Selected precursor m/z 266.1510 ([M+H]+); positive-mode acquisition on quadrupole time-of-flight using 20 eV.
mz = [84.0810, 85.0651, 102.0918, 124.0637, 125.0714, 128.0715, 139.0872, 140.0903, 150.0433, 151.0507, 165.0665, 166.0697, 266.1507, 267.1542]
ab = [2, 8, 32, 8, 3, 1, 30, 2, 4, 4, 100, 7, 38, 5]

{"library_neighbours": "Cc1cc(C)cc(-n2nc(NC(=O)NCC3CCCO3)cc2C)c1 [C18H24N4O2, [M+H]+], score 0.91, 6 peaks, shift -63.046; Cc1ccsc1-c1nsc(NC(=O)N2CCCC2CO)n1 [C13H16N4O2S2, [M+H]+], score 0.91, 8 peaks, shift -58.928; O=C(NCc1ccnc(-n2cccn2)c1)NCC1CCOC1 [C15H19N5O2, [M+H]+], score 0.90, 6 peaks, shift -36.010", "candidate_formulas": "C10H20FN3O4 (-0.2 ppm), C13H19N3O3 (+4.1 ppm), C8H20ClN7O (+7.3 ppm), C8H17F2N7O (-9.6 ppm); 11 CHNOPSFCl formulas within 10 ppm", "formula": "C13H19N3O3", "fragments": "165.0665 C8H9N2O2+; 151.0507 C7H7N2O2+; 150.0433 C7H6N2O2+; 139.0872 C7H11N2O+; 125.0714 C6H9N2O+; 124.0637 C6H8N2O+; 102.0918 C5H12NO+; 85.0651 C5H9O+", "smiles": "N(CC1CCCO1)C(=O)Nc1cc(C)cnc1OC"}
